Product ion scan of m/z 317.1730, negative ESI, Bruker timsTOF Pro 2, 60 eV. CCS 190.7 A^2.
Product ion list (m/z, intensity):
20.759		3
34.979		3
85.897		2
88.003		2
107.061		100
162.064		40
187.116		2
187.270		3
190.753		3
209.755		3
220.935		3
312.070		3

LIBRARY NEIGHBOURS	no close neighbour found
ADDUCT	[M-H]-
FORMULA	C15H22N6O2
PRECURSOR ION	C15H21N6O2-
FRAGMENTS	107.061 C6H7N2-
GROUPS	amide; pyrazole
SMILES	O1C(C)Cc2c(C(=O)NCc3nncn3C(C)C)n[nH]c2C1C
